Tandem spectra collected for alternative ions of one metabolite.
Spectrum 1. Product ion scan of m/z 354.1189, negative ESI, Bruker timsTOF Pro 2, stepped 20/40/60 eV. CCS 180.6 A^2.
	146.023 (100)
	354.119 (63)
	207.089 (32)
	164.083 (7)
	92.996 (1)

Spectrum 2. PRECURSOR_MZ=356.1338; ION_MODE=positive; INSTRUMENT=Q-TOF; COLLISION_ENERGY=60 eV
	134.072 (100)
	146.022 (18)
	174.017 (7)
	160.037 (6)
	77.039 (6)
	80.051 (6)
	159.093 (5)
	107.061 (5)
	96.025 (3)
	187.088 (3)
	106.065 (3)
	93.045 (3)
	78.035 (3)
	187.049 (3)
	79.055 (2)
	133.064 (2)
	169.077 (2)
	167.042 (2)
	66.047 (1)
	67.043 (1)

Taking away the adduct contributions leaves 355.1262 from 354.1189 as [M-H]-; 355.1265 from 356.1338 as [M+H]+.
1. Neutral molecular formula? C15H16F3N5O2
2. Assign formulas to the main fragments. from the [M+H]+ precursor, 174.017 C7H3F3NO+; 146.022 C6H3F3N+; 134.072 C7H8N3+; 93.045 C5H5N2+
3. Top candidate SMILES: COCc1nc2n(n1)CC(NC(=O)c1cccnc1C(F)(F)F)CC2
